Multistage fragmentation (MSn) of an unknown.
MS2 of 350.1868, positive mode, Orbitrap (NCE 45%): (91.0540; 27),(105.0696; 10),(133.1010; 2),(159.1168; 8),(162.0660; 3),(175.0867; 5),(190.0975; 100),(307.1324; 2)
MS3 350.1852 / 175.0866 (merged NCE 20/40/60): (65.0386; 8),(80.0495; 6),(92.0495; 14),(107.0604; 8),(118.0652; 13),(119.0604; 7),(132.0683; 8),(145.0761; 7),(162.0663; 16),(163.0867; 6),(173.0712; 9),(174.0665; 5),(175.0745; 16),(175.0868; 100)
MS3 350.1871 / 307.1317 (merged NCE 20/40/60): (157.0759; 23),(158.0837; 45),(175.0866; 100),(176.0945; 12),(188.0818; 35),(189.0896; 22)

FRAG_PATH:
C21H24N3O2+, minus C3H7 gives C18H17N3O2+
ADDUCT: [M+H]+
FORMULA: C21H23N3O2
SMILES: Cc1cc(=O)c(-c2noc(C(c3ccccc3)C(C)C)n2)c2n1CCC2
